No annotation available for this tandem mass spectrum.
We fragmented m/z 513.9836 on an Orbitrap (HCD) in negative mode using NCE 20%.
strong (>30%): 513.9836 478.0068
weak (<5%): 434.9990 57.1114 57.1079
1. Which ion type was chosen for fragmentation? [M-H]-
2. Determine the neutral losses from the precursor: ClH (hydrogen chloride) to 478.0068
3. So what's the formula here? C20H13Cl2F2N3O5S
4. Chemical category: Organoheterocyclic compounds > Benzofurans > Dibenzofurans
5. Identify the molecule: Oglemilast
6. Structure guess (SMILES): c1(NS(C)(=O)=O)ccc2oc3c(OC(F)F)ccc(C(=O)Nc4c(Cl)cncc4Cl)c3c2c1
